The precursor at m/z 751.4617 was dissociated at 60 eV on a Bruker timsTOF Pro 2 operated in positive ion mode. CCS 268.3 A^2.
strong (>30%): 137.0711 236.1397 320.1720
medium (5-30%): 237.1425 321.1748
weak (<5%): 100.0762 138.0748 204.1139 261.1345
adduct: [2M+H]+
formula: C19H29N5O3
rdbe: 8
smiles: COC1CC(c2nnc(C)o2)N(C(=O)c2cc(C(C)C)n(C(C)(C)C)n2)C1
